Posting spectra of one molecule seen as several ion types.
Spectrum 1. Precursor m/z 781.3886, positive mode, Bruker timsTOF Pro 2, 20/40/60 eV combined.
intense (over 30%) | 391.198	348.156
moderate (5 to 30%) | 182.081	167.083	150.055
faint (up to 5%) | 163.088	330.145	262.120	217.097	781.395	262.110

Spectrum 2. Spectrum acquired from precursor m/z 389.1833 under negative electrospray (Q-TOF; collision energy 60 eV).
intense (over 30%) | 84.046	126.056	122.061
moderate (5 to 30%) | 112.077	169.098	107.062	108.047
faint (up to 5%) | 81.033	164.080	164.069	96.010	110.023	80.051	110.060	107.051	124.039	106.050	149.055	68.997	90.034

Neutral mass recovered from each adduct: 390.1907 from 781.3886 as [2M+H]+; 390.1906 from 389.1833 as [M-H]-.
Formula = C19H26N4O5
Fragments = from the [2M+H]+ precursor, 391.198 C19H27N4O5+, 348.156 C17H22N3O5+, 182.081 C9H12NO3+, 167.083 C8H11N2O2+, 150.055 C8H8NO2+
Smiles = Cc1nc(C2CC2)oc1C(=O)NCC1(O)CN(C(=O)C2CCC(=O)N(C)C2)C1
